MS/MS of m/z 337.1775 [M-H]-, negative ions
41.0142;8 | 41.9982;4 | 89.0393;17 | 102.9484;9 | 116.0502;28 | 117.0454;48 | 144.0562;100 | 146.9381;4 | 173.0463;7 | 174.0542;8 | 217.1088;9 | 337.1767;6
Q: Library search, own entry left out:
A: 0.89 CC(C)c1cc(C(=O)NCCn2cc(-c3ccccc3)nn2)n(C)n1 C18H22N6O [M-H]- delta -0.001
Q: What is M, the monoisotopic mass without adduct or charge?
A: 338.1855
Q: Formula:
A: C18H22N6O
Q: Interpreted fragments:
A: 217.1088 C11H13N4O-; 144.0562 C8H6N3-; 117.0454 C7H5N2-
Q: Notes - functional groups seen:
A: amide; benzene ring; pyrazole
Q: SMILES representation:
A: c1cccc(-c2cn(CCNC(=O)c3cnn(C(C)C)c3C)nn2)c1
Q: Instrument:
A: Orbitrap ID-X, MSn scans merged into one pseudo-MS2
Q: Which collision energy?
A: NCE 15/20/40/60 merged
